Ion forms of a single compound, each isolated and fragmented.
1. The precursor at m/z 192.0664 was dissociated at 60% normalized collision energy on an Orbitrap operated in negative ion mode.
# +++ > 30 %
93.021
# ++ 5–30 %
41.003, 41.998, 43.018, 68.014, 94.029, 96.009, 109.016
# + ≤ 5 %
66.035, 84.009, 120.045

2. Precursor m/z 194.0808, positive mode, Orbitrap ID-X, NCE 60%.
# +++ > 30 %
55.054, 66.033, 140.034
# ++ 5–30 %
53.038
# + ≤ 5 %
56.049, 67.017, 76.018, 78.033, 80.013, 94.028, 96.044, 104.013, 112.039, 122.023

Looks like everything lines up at 193.0737 from 192.0664 as [M-H]-; 193.0735 from 194.0808 as [M+H]+ neutral.
{"formula": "C10H11NO3", "fragments": "from the [M+H]+ precursor, 140.034 C6H6NO3+, 122.023 C6H4NO2+, 66.033 C4H4N+, 55.054 C4H7+, 53.038 C4H5+", "smiles": "C1(Oc2cc(C(=O)O)ccn2)CCC1"}
